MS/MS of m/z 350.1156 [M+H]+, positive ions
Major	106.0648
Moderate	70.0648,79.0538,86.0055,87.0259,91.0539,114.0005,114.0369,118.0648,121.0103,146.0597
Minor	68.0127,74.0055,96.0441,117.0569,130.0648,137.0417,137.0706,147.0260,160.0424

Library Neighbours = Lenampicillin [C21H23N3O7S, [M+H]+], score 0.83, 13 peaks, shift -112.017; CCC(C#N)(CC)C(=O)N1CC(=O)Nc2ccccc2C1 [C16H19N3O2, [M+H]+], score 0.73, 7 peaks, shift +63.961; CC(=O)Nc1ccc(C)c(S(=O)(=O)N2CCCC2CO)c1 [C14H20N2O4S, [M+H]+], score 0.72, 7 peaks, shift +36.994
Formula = C16H19N3O4S
Fragments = 114.0369 C5H8NS+, 106.0648 C7H8N+, 79.0538 C6H7+
Class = Beta lactams
Smiles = c1ccccc1C(N)C(=O)NC1C(=O)N2C1SC(C)(C)C2C(=O)O
Name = Ampicillin
Reported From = Streptomyces niveus, Streptomyces koyangensis, Streptomyces hygroscopicus and others
Instrument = Orbitrap ID-X
Collision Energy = 60% (normalized)
